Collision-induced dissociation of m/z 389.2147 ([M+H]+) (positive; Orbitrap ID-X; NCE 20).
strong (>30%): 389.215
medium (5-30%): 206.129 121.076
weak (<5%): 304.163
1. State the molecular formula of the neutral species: C21H26F2N4O
2. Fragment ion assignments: 206.129 C11H16N3O+; 121.076 C7H9N2+
3. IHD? 10
4. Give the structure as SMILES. Cn1ccnc1C1CN(CCCc2c(F)cccc2F)CC1NC(=O)C1CC1
